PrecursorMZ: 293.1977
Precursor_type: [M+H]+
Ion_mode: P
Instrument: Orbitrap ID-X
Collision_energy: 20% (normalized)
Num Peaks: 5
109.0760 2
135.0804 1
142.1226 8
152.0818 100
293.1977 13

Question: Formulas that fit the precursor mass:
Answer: C8H24N10S (-0.6 ppm), C15H24N4O2 (+1.7 ppm), C15H32OS2 (+3.3 ppm), C10H25ClN8 (+4.6 ppm); 7 CHNOPSFCl formulas within 5 ppm
Question: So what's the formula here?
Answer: C15H24N4O2
Question: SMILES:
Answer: CCn1ccnc1CNC(=O)N1CC(C)(C)C2COCC21
